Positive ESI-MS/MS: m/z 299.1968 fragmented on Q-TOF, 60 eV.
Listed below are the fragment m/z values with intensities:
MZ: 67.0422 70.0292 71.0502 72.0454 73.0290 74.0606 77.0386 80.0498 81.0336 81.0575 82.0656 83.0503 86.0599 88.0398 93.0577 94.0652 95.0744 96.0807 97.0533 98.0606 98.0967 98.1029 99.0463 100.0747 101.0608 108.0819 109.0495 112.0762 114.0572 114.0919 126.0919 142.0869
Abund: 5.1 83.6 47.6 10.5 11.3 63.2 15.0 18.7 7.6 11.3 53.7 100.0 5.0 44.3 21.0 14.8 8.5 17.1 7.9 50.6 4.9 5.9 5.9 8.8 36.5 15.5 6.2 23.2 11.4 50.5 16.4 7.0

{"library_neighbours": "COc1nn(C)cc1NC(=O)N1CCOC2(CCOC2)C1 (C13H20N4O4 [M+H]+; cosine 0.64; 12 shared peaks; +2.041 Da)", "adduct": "[M+H]+", "candidate_formulas": "C15H26N2O4 (+0.9 ppm), C18H25F3 (-4.4 ppm), C16H27FN2S (+5.5 ppm), C15H26F4O (-8.2 ppm), C11H22N8O2 (+9.9 ppm); 17 CHNOPSFCl formulas within 10 ppm", "formula": "C15H26N2O4", "fragments": "114.0919 C6H12NO+, 98.0606 C5H8NO+, 88.0398 C3H6NO2+, 83.0503 C5H7O+, 82.0656 C5H8N+, 74.0606 C3H8NO+, 71.0502 C4H7O+, 70.0292 C3H4NO+", "rdbe": "4", "smiles": "O(C(C)C)C1CC(NC(=O)N2CCOC3(CCOC3)C2)C1"}
